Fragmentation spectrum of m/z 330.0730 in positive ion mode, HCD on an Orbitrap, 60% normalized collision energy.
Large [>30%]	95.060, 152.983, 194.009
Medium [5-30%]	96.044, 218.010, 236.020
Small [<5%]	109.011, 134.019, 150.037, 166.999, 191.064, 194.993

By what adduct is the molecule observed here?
[M+H]+
Exact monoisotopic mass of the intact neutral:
329.0657
Give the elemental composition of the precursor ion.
C16H16N3OS2+
What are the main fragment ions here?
236.020 C11H10NOS2+; 194.009 C9H8NS2+; 95.060 C5H7N2+
m/z 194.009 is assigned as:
C9H8NS2+
Proposed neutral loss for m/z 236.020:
C5H6N2
Molecular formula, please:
C16H15N3OS2
Ring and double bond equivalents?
11
Key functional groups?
amide, pyridine, thiophene, thiazole
Structure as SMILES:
Cc1nc(-c2cccs2)c(CCC(=O)Nc2ccccn2)s1
